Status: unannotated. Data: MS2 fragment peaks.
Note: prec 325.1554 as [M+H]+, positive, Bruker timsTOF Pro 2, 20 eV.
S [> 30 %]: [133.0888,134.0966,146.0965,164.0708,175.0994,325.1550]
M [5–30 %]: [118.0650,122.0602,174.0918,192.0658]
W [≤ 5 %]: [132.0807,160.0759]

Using [M+H]+, the arithmetic 325.1554 - 1.0073 gives 324.1481 Da for M.
How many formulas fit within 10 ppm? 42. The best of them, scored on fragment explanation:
C16H21FN2O4 -1.3 ppm, 100%
C19H20N2O3 +2.3 ppm, 100%
C13H21N6O2P +5.4 ppm, 98%
C12H17FN8O2 +7.0 ppm, 98%
C16H24N2O3S -8.1 ppm, 100%
Tie-break: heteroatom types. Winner C19H20N2O3 (+2.3 ppm, RDBE 11); runner-up C16H21FN2O4 needs more element kinds.
Explaining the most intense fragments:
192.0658 C10H10NO3+, loss of C9H11N
175.0994 C11H13NO+, loss of C8H8NO2
174.0918 C11H12NO+, loss of C8H9NO2
164.0708 C9H10NO2+, loss of C10H11NO
146.0965 C10H12N+, loss of C9H9NO3
134.0966 C9H12N+, loss of C10H9NO3
133.0888 C9H11N+, loss of C10H10NO3
122.0602 C7H8NO+, loss of C12H13NO2
118.0650 C8H8N+, loss of C11H13NO3
Substructure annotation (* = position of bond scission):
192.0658 *C(=O)COc1ccc(NC(C)=O)cc1
175.0994 *CC(=O)N1c2ccccc2CC1C
174.0918 *CC(=O)N1c2ccccc2CC1C
164.0708 *COc1ccc(NC(C)=O)cc1
In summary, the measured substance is N(C(C)=O)c1ccc(OCC(=O)N2c3ccccc3CC2C)cc1, of composition C19H20N2O3.
